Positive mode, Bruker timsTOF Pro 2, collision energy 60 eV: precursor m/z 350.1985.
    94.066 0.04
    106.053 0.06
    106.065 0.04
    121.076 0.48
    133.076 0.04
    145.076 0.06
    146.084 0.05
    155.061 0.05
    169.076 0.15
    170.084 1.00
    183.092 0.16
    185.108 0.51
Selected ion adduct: [M+H]+
From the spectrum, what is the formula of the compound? C20H23N5O
Parent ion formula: C20H24N5O+
Can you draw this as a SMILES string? Cc1ccc2[nH]c(C3CCCN3C(=O)c3cc(N(C)C)ccn3)nc2c1
